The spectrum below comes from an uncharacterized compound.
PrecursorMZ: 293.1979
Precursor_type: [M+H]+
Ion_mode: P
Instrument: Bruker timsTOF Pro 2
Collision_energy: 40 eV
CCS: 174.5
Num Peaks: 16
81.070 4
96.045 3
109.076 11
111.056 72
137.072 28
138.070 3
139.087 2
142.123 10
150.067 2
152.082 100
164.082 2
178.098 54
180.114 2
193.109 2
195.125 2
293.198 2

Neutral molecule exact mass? 292.1899
Precursor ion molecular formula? C15H25N4O2+
Assign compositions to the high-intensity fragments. 178.098 C9H12N3O+, 152.082 C7H10N3O+, 142.123 C8H16NO+, 137.072 C7H9N2O+, 111.056 C5H7N2O+, 109.076 C6H9N2+, 81.070 C6H9+
m/z 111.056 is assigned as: C5H7N2O+
If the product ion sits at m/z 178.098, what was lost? C6H13NO
Which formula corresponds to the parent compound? C15H24N4O2
What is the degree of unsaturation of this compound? 6
Functional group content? methoxy; tertiary amine; aniline nitrogen; piperazine; pyrimidine
Proposed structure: COc1cc(N2CCN(CC3CCCCO3)CC2)ncn1
Which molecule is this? 4-methoxy-6-{4-[(oxan-2-yl)methyl]piperazin-1-yl}pyrimidine
